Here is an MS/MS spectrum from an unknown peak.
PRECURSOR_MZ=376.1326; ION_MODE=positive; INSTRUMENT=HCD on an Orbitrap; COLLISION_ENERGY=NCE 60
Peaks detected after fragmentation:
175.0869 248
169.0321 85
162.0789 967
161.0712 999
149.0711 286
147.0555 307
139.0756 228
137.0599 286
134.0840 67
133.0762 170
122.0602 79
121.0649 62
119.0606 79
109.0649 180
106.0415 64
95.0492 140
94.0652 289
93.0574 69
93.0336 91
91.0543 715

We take [M+H]+, so the intact neutral weighs 376.1326 - 1.0073 = 375.1253 Da.
Q: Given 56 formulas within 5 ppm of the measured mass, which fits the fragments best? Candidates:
C18H21N3O4S +0.1 ppm, 100%
C16H15F2N7O2 -0.5 ppm, 100%
C11H21N9O2S2 -1.7 ppm, 100%
C17H19FN5O2P -1.9 ppm, 100%
C13H16F3N7O3 -3.6 ppm, 100%
Coverage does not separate C18H21N3O4S from C16H15F2N7O2; the formula is C18H21N3O4S (+0.1 ppm, RDBE 10).
Sub-formulas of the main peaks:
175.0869 C10H11N2O+, loss of C8H11NO3S
162.0789 C9H10N2O+, loss of C9H12NO3S
161.0712 C9H9N2O+, loss of C9H13NO3S
149.0711 C8H9N2O+, loss of C10H13NO3S
147.0555 C8H7N2O+, loss of C10H15NO3S
133.0762 C8H9N2+, loss of C10H13NO4S
109.0649 C7H9O+, loss of C11H13N3O3S
94.0652 C6H8N+, loss of C12H14N2O4S
91.0543 C7H7+, loss of C11H15N3O4S
Substructures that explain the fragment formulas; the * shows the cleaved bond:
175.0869 *CCc1nc(-c2ccco2)cn1C
162.0789 *Cc1nc(-c2ccco2)cn1C
161.0712 *Cc1nc(-c2ccco2)cn1C
149.0711 *c1nc(-c2ccco2)cn1C
Hence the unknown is COc1ccc(S(=O)(=O)NCCc2nc(-c3ccco3)cn2C)c(C)c1, corresponding to C18H21N3O4S.
